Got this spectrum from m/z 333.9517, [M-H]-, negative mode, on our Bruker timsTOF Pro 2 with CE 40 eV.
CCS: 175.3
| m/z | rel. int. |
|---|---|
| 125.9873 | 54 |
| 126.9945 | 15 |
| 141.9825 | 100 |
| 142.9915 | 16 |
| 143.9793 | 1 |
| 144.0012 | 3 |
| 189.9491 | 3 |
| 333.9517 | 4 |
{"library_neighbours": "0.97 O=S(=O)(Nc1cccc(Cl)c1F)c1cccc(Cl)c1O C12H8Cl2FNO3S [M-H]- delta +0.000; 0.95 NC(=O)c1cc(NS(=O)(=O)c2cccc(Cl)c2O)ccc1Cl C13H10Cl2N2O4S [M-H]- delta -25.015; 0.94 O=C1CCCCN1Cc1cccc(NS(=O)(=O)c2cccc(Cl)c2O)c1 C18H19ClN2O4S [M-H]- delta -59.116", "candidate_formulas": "C12H8Cl2FNO3S (+1.1 ppm), C12H3Cl2N5O3 (-6.9 ppm), C11H5ClF2NO5P (+8.3 ppm); 71 CHNOPSFCl formulas within 10 ppm", "formula": "C12H8Cl2FNO3S", "smiles": "O=S(=O)(Nc1ccc(Cl)c(F)c1)c1cccc(Cl)c1O"}
